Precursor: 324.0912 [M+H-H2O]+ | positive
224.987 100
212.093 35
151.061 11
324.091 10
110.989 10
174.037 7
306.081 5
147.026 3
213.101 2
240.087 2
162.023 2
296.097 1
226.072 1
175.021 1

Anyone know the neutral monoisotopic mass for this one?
341.0946
Formula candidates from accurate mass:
C16H15N5O2S (-0.5 ppm), C11H21ClF4NO2P (+3.0 ppm), C9H18ClFN7O2P (+3.7 ppm); 38 CHNOPSFCl formulas within 5 ppm
Neutral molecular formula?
C16H15N5O2S
Annotation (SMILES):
Cn1cnc2c(NCC(O)c3ccc(-c4cccs4)o3)ncnc21
MS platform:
Orbitrap ID-X
Collision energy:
30% (normalized)
